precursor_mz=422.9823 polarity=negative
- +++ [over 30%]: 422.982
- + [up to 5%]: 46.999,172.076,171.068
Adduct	[M-H]-
Formula	C17H14BrFN2O3S
Smiles	Cc1noc(C)c1-c1ccc(S(=O)(=O)Nc2ccc(Br)cc2F)cc1
Name	N-(4-BROMO-2-FLUOROPHENYL)-4-(3,5-DIMETHYL-1,2-OXAZOL-4-YL)BENZENE-1-SULFONAMIDE
Instrument	Orbitrap ID-X
Collision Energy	NCE 20%
